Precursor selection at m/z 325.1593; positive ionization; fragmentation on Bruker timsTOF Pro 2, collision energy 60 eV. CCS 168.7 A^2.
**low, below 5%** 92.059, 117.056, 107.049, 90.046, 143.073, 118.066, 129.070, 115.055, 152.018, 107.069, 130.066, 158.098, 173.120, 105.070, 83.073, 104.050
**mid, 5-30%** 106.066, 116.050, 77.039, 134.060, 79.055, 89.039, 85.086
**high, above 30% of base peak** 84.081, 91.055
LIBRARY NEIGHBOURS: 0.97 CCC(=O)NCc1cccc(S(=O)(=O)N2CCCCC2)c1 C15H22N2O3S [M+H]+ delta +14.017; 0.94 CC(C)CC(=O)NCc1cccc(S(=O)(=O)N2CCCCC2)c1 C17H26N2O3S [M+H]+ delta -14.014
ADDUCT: [M+H]+
CANDIDATE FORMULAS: C12H23F2N4O2P (-2.0 ppm), C16H24N2O3S (+3.9 ppm), C11H22F2N6OS (-7.3 ppm), C13H20N6O4 (-8.0 ppm), C18H25ClO3 (+8.6 ppm); 39 CHNOPSFCl formulas within 10 ppm
FORMULA: C16H24N2O3S
FRAGMENTS: 134.060 C8H8NO+, 116.050 C8H6N+, 106.066 C7H8N+, 91.055 C7H7+, 89.039 C7H5+, 84.081 C5H10N+, 79.055 C6H7+, 77.039 C6H5+
DIAGNOSTIC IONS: 91.055 = benzyl/tropylium, 84.081 = tetrahydropyridinium (piperidine type), 77.039 = phenyl
SMILES: c1(S(=O)(=O)N2CCCCC2)cccc(CNC(=O)CCC)c1
